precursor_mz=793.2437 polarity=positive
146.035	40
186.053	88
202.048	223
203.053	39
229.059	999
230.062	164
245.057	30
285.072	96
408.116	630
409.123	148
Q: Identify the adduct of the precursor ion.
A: [2M+Na]+
Q: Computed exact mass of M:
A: 385.1274
Q: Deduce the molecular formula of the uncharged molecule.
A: C19H19N3O6
Q: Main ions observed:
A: 408.116 C19H19N3NaO6+; 229.059 C10H10N2NaO3+; 202.048 C9H9NNaO3+
Q: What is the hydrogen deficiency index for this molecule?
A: 12
Q: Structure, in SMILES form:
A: COc1ccc(OCC(=O)Nc2nonc2-c2ccc(OC)c(OC)c2)cc1
Q: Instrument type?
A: Bruker timsTOF Pro 2
Q: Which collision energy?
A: 60 eV
Q: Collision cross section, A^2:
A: 283.4
